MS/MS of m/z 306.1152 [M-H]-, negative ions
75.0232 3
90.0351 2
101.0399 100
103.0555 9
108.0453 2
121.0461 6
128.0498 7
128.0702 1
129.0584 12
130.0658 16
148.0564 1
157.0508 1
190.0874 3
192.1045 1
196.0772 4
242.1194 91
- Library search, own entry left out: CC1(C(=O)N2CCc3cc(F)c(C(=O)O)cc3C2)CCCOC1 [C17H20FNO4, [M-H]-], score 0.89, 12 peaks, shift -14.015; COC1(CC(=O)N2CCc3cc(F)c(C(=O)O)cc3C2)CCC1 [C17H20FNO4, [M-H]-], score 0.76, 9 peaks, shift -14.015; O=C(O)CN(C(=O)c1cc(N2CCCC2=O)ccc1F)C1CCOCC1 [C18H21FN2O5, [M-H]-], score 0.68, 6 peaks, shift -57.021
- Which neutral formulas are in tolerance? C16H18FNO4 (+1.6 ppm), C14H23F2NS2 (-5.0 ppm), C10H20F3NO6 (-5.8 ppm), C11H21N3O5S (+7.4 ppm), C14H26ClNS2 (+9.6 ppm); 35 CHNOPSFCl formulas within 10 ppm
- What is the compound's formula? C16H18FNO4
- Which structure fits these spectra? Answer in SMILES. O=C(O)c1cc2c(cc1F)CCN(C(=O)C1CCOCC1)C2
- Which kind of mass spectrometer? Bruker timsTOF Pro 2
- Energy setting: 60 eV
- CCS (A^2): 181.8
